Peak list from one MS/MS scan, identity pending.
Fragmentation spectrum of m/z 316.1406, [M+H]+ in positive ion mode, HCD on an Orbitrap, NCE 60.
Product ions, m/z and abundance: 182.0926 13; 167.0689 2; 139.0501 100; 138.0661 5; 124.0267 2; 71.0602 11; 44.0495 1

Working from [M+H]+: M = 316.1406 - 1.0073 = 315.1333 Da.
Candidate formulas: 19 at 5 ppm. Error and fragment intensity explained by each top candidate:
C15H17N5O3 +0.6 ppm, 100%
C12H18FN5O4 -3.0 ppm, 100%
C10H18ClN9O +3.3 ppm, 100%
C9H18N9O2P +3.9 ppm, 100%
C13H22N3O4P -4.7 ppm, 100%
Fragment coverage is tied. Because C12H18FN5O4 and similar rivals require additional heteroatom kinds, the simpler C15H17N5O3 is chosen (+0.6 ppm; RDBE 10).
Key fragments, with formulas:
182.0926 C8H12N3O2+, loss of C7H6N2O
139.0501 C6H7N2O2+, loss of C9H11N3O
138.0661 C6H8N3O+, loss of C9H10N2O2
71.0602 C3H7N2+, loss of C12H11N3O3
Substructure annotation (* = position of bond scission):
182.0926 *CCNC(=O)c1cn(C)nc1OC
139.0501 *C(=O)c1cn(C)nc1OC
The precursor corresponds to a C15H17N5O3 species with structure COc1nn(C)cc1C(=O)NCCn1cc(-c2ccco2)cn1.
